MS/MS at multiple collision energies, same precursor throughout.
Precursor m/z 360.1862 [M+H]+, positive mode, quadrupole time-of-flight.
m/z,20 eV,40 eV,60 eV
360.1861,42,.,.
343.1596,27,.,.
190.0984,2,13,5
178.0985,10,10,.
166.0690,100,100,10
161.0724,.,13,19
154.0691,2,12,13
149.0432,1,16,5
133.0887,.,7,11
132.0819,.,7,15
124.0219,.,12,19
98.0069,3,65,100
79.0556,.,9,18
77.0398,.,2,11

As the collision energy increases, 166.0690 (C9H12NS+) gives way to 98.0069 (C4H4NS+) as the dominant ion.
1. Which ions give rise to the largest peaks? 343.1596 C18H23N4OS+; 190.0984 C10H12N3O+; 178.0985 C9H12N3O+; 166.0690 C9H12NS+; 161.0724 C9H9N2O+; 154.0691 C8H12NS+; 149.0432 C9H9S+; 124.0219 C6H6NS+
2. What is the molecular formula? C18H25N5OS
3. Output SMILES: NC(=O)c1cnn2c1CC(CNCc1cnc(C3CCCC3)s1)CC2
4. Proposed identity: 5-({[(2-cyclopentyl-1,3-thiazol-5-yl)methyl]amino}methyl)-4H,5H,6H,7H-pyrazolo[1,5-a]pyridine-3-carboxamide
